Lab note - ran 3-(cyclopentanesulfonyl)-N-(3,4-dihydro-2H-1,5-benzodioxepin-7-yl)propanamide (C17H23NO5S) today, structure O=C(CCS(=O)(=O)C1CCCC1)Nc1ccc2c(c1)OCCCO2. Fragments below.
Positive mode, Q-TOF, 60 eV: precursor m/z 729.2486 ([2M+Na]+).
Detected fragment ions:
high (over 30%): 376.1194 [C17H23NNaO5S+]
mid (5 to 30%): 188.0665 [C9H11NNaO2+]; 308.0550
low (up to 5%): 242.0790 [C12H13NNaO3+]
Collision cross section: 260.1
